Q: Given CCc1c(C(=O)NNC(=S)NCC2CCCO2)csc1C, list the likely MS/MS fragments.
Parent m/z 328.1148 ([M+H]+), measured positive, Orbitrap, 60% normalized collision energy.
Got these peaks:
strong (>30%): 153.0367 [C8H9OS+] 125.0417 [C7H9S+] 97.0104 [C5H5S+]
medium (5-30%): 127.0574 [C7H11S+] 135.0262 [C8H7S+] 99.0260 [C5H7S+] 91.0539 111.0260 [C6H7S+]
